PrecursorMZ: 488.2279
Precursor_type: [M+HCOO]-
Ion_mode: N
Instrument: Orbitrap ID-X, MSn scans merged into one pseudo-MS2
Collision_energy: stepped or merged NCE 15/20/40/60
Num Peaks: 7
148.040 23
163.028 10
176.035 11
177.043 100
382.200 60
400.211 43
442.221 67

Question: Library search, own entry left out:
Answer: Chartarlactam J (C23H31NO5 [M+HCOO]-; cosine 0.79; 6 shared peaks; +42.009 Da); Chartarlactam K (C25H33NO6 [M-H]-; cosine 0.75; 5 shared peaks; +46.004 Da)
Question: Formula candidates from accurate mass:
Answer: C18H30FN7O5 (+1.0 ppm), C16H32F3N7O2S (+1.5 ppm), C25H33NO6 (-2.5 ppm), C16H35FN5O6P (-2.7 ppm); 47 CHNOPSFCl formulas within 5 ppm
Question: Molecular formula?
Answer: C25H33NO6
Question: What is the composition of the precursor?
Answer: C26H34NO8-
Question: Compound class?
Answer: Isoindoles
Question: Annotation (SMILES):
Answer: CC(=O)OC1CC2(C)C(CCC(C)C23Cc2c(O)cc4c(c2O3)CNC4=O)C(C)(C)C1O
Question: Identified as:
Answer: Stachyin A
